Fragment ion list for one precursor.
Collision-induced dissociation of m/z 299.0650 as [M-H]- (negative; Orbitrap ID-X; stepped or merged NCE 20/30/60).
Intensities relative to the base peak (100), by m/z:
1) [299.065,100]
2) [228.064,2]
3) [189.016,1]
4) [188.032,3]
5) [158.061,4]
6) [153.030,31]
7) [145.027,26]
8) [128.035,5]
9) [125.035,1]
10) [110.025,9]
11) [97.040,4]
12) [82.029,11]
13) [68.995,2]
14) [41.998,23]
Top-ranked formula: C13H11F3N2O3
Which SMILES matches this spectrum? C1(NC(=O)c2ccccc2C(F)(F)F)CCC(=O)NC1=O
